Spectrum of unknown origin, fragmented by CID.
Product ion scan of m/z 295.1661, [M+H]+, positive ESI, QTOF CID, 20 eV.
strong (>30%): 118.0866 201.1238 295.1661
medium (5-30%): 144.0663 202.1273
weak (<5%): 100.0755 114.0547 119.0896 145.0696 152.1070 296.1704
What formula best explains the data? C15H22N2O4
SMILES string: c1ccccc1OC(C)CNC(=O)N1CCOC(CO)C1
